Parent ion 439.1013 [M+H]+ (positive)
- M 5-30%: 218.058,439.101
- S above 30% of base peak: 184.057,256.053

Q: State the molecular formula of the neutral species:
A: C24H17ClF2N2O2
Q: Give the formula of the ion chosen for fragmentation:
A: C24H18ClF2N2O2+
Q: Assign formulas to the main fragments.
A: 256.053 C15H11ClNO+, 184.057 C9H8F2NO+
Q: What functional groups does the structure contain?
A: amide; lactam; benzene ring; aryl fluoride; aryl chloride
Q: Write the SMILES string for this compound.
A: c1(Cl)ccc(C23c4ccccc4C(=O)N2CCN3C(=O)c2ccc(F)c(F)c2)cc1C
Q: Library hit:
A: (R)-VU 6008667
Q: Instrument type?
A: Orbitrap ID-X
Q: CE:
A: 20% (normalized)
